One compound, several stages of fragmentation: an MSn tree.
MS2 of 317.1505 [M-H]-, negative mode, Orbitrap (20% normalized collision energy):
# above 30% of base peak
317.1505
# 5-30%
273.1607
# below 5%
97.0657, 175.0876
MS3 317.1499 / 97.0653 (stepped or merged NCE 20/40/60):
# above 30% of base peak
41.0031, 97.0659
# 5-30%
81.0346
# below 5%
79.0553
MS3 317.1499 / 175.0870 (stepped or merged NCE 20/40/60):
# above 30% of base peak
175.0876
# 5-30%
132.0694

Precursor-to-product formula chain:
C17H21N2O4-, minus C11H12N2O3 gives C6H9O-
C17H21N2O4-, minus C7H10O3 gives C10H11N2O-
1. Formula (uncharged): C17H22N2O4
2. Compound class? Indoles and derivatives
3. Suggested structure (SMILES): CC(=O)N1CCc2cc(NC(=O)CC(C)(C)CC(=O)O)ccc21
